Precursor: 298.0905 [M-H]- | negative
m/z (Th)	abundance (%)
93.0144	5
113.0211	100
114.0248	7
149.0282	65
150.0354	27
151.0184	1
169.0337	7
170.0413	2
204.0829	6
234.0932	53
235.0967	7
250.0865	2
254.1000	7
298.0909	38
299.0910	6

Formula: C14H15F2NO4
Precursor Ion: C14H14F2NO4-
Fragments: 254.1000 C13H14F2NO2-, 234.0932 C13H13FNO2-, 204.0829 C12H11FNO-, 149.0282 C8H4FNO-, 113.0211 C6H3F2-
Rdbe: 7
Smiles: C1(N(CC(=O)O)C(=O)c2cc(F)ccc2F)CCOCC1
Instrument: Bruker timsTOF Pro 2
Collision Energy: 20 eV
Ccs: 166.8
